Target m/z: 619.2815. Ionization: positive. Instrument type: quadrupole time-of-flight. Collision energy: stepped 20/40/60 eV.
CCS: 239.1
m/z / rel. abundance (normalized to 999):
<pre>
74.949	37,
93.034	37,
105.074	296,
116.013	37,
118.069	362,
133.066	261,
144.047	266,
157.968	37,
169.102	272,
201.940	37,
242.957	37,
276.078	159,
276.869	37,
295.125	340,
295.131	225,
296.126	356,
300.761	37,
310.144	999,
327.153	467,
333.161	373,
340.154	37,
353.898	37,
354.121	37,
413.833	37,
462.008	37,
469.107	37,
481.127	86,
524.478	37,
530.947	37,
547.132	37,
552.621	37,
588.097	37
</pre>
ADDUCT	[2M+H]+
NEUTRAL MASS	309.1365
FORMULA	C19H19NO3
GROUPS	carboxylic acid, amide, benzene ring
SMILES	c12c(cccc1C(=O)O)CCN(C(=O)c1ccccc1CC)C2
